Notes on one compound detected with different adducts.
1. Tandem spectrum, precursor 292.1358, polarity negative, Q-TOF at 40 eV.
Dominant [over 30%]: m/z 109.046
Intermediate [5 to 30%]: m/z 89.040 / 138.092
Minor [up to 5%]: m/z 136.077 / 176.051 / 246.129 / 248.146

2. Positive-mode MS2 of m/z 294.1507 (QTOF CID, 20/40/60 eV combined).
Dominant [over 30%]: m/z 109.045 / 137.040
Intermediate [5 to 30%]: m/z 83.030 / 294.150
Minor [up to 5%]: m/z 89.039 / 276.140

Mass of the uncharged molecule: 293.1431 from 292.1358 as [M-H]-, 293.1434 from 294.1507 as [M+H]+.
- Which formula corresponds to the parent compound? C16H20FNO3
- Peak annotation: from the [M-H]- precursor, 248.146 C15H19FNO-, 246.129 C15H17FNO-, 138.092 C8H12NO-, 109.046 C7H6F-, 89.040 C7H5-
- Deduced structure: C1C(CCC(=O)O)CCCN1C(=O)c1cc(C)cc(F)c1
